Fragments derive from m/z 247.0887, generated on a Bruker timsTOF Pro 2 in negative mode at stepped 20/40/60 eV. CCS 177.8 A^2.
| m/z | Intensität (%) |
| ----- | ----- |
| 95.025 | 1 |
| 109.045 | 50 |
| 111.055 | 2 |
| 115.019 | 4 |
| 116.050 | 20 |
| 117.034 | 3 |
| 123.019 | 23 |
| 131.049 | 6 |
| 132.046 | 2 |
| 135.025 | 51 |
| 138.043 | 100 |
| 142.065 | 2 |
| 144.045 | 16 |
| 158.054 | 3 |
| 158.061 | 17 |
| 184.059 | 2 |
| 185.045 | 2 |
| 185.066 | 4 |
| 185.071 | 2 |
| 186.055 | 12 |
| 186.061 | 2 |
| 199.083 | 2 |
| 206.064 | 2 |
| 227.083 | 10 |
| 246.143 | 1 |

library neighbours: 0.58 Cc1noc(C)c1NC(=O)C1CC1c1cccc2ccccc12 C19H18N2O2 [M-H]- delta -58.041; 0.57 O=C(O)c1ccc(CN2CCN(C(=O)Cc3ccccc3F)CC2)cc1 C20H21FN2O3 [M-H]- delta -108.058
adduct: [M-H]-
formula: C13H13FN2O2
precursor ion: C13H12FN2O2-
fragments: 138.043 C6H6N2O2-; 135.025 C8H4FO-; 123.019 C5H3N2O2-; 116.050 C8H6N-; 109.045 C7H6F-
groups: amide; benzene ring; aryl fluoride
smiles: Cc1noc(C)c1NC(=O)Cc1ccccc1F
